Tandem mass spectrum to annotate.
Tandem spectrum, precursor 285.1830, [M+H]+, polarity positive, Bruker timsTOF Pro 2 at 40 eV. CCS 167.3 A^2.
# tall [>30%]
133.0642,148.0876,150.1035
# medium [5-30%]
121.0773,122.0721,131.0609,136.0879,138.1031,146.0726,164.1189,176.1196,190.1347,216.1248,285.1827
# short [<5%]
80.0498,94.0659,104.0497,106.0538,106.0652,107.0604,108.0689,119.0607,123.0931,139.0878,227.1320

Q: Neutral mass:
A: 284.1749
Q: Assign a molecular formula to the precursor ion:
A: C15H21N6+
Q: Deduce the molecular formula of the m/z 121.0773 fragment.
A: C7H9N2+
Q: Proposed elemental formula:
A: C15H20N6
Q: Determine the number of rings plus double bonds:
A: 9
Q: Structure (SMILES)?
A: CCc1cc(N2CCCC2c2ccc(N)nn2)nc(C)n1
